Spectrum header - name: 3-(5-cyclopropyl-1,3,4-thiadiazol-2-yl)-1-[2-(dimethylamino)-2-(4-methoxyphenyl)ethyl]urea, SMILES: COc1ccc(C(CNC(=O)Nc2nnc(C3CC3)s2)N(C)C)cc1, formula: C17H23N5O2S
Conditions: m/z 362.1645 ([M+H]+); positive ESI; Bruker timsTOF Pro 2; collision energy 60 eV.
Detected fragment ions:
168.023 100
158.061 65
150.092 31
142.044 25
135.068 29
133.057 37
125.017 56
121.065 45
119.073 25
118.065 60
100.981 25
100.022 30
91.054 28
75.001 25
69.008 40
68.049 25
Collision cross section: 191.6
